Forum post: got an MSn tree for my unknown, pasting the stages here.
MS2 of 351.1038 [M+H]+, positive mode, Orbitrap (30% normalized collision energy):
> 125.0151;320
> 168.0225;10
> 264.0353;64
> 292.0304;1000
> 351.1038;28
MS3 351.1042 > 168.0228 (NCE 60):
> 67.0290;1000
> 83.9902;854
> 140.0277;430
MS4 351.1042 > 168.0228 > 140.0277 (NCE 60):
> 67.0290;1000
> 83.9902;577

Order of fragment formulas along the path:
C16H20ClN4OS+ -(C10H14ClN)-> C6H6N3OS+ -(CO)-> C5H6N3S+
Formula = C16H19ClN4OS
Class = Organosulfur compounds > Thioethers > Aryl thioethers
Smiles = CCCNC(=O)CSc1cc(NCc2ccc(Cl)cc2)ncn1
